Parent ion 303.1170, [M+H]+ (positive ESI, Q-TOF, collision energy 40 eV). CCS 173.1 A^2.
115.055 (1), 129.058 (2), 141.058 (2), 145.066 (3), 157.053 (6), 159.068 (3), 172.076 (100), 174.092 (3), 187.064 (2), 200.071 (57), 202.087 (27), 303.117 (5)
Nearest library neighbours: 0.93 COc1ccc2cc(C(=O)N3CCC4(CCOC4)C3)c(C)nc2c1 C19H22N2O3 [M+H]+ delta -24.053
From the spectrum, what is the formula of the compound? C16H18N2O2S
Inferred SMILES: C(=O)(c1cc2ccc(OC)cc2nc1C)N1CCSCC1
Record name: 7-methoxy-2-methyl-3-(thiomorpholine-4-carbonyl)quinoline
